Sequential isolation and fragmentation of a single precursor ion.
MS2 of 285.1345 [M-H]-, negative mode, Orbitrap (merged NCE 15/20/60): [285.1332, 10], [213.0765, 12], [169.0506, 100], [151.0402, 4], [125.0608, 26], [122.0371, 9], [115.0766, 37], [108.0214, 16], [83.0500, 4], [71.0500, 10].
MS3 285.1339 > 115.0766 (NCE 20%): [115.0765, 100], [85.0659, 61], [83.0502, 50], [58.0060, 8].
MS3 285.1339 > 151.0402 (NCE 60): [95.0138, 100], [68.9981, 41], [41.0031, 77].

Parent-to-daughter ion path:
C14H21O6- -(C8H10O4)-> C6H11O2-
C14H21O6- -(C6H14O3)-> C8H7O3-
1. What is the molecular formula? C14H22O6
2. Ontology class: Fatty alcohols
3. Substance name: methyl 2-ethyl-4-[(3R,4R,5S)-5-hydroxy-4,5-dimethyl-2-oxooxolan-3-yl]-2-methyl-3-oxobutanoate
4. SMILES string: CCC(C)(C(=O)CC1C(=O)OC(C)(O)C1C)C(=O)OC
5. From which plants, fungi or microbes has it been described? Curvularia spicifera
